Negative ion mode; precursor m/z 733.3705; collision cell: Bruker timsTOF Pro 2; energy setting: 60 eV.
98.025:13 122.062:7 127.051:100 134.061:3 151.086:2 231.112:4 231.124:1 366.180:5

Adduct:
[2M-H]-
Monoisotopic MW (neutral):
367.1896
What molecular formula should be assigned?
C21H25N3O3
Identify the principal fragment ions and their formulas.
127.051 C5H7N2O2-, 122.062 C7H8NO-, 98.025 C4H4NO2-
Q: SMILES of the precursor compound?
Cc1cc(C)c(CNC(=O)C2CC(=O)N(CCc3ccccc3)C2)c(=O)[nH]1
